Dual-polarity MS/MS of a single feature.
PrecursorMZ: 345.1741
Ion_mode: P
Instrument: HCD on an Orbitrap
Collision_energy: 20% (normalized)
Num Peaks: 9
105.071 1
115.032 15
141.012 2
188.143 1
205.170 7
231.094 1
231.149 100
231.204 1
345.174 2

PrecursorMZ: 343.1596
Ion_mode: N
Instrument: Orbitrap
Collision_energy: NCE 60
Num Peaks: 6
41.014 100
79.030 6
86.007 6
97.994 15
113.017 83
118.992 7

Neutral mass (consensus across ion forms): 344.1668 from 345.1741 as [M+H]+; 344.1669 from 343.1596 as [M-H]-
1. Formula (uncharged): C18H24N4OS
2. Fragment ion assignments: from the [M+H]+ precursor, 231.149 C14H19N2O+, 205.170 C13H21N2+, 115.032 C4H7N2S+
3. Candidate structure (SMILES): c1(CCN2CCC(NC(=O)Nc3ncc(C)s3)CC2)ccccc1
